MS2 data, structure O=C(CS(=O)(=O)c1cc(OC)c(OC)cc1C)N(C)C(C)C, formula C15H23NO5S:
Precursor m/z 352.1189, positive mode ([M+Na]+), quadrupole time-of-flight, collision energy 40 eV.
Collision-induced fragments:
|Mass|I|ion|
|-----|-----|-----|
|63.9987|3|CH4OS+|
|91.0542|45|C7H7+|
|94.0632|100|C4H9NNa+|
|122.0584|41|C5H9NNaO+|
|157.0646|8||
|161.0941|24||
|176.0713|13||
|195.1238|5||
|252.0942|4||
|352.1173|52|C15H23NNaO5S+|
